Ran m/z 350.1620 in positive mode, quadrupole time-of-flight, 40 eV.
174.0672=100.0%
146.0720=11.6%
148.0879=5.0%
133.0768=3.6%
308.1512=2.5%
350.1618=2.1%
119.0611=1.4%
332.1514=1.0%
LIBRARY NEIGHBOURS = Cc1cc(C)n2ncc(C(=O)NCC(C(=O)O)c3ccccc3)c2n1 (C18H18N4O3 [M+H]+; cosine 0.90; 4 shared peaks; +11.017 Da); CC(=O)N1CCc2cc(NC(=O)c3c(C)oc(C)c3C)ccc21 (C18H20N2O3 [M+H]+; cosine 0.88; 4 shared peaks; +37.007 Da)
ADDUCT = [M+H]+
NEUTRAL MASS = 349.1539
FORMULA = C19H19N5O2
FRAGMENTS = 174.0672 C9H8N3O+, 148.0879 C8H10N3+, 146.0720 C8H8N3+, 133.0768 C8H9N2+
SMILES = CC(=O)N1CCc2cc(NC(=O)c3cnc4c(c3)c(C)nn4C)ccc21
NAME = N-(1-acetyl-2,3-dihydro-1H-indol-5-yl)-1,3-dimethyl-1H-pyrazolo[3,4-b]pyridine-5-carboxamide
